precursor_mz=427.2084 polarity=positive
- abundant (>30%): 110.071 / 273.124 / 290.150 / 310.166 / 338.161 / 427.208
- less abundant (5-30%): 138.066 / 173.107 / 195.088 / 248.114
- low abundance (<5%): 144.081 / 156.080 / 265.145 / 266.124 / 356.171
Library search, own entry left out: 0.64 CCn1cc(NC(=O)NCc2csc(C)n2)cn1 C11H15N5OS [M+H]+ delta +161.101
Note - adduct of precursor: [M+H]+
MolecularFormula: C21H26N6O4
Proposed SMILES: Cc1[nH]c2ccccc2c1CC(NC(=O)C(N)Cc1cnc[nH]1)C(=O)NC(C)C(=O)O
What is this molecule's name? His-[D-2-ME-Trp]-Ala
Instrument: Orbitrap ID-X
Energy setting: NCE 20%
